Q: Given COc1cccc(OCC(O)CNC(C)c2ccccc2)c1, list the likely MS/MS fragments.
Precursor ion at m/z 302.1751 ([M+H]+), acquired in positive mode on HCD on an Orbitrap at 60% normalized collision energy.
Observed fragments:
strong (>30%): 105.0695
medium (5-30%): 79.0539 103.0539
weak (<5%): 56.0493 74.0597 95.0488 125.0595 135.0802
